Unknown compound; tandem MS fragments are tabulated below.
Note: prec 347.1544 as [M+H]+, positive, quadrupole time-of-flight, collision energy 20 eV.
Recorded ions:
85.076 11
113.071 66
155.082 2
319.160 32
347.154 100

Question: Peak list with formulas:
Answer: 319.160 C16H23N4OS+, 113.071 C5H9N2O+, 85.076 C4H9N2+
Question: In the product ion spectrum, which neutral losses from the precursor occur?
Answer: CO (carbon monoxide) to 319.160
Question: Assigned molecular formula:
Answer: C17H22N4O2S
Question: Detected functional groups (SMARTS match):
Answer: amide; lactam; tertiary amine; nitrile; piperazine; thiophene
Question: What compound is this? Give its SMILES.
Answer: N#Cc1c(NC(=O)CCN2CCNC(=O)C2)sc2c1CCCCC2
